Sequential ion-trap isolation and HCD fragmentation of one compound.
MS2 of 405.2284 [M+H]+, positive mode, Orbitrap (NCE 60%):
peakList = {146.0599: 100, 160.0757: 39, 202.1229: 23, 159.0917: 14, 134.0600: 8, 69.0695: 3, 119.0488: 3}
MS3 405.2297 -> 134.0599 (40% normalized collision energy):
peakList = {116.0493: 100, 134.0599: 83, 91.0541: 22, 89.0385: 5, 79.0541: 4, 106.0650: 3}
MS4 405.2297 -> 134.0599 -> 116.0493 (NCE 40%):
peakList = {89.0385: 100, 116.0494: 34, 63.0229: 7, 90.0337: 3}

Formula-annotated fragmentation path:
C24H29N4O2+ -(C16H21N3O)-> C8H8NO+ -(H2O)-> C8H6N+
- Chemical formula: C24H28N4O2
- Which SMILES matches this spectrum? CC(C)CC(C(=O)NCCCc1nc2ccccc2[nH]1)N1Cc2ccccc2C1=O
